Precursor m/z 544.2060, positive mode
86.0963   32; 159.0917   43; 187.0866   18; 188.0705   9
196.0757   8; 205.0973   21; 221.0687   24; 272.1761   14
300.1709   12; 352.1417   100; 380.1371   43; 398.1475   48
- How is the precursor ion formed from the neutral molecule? [M+H]+
- Provide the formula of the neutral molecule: C23H34N3O10P
- Assign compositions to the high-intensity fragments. 398.1475 C17H25N3O6P+; 352.1417 C16H23N3O4P+; 159.0917 C10H11N2+
- State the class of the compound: Organic acids and derivatives > Carboxylic acids and derivatives > Amino acids, peptides, and analogues
- Canonical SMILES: CC(C)CC(NP(=O)(O)OC1OC(C)C(O)C(O)C1O)C(=O)NC(Cc1c[nH]c2ccccc12)C(=O)O
- Name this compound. phosphoramidon
- Which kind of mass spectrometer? Orbitrap ID-X
- Collision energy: 20% (normalized)
